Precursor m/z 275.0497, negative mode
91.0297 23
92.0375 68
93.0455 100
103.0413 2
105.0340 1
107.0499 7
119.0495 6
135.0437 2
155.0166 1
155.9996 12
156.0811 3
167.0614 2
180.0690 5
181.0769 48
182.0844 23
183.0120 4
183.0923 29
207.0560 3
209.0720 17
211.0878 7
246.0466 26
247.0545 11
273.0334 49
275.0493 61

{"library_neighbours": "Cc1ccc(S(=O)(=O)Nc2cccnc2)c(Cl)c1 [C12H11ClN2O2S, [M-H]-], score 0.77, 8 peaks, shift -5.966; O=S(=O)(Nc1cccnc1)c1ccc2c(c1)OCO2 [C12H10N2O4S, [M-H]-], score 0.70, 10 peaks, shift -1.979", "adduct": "[M-H]-", "formula": "C13H12N2O3S", "precursor_ion": "C13H11N2O3S-", "smiles": "O=S(=O)(Nc1cccnc1)c1ccc2c(c1)COC2", "instrument": "Bruker timsTOF Pro 2", "collision_energy": "40 eV", "ccs": "161.9"}
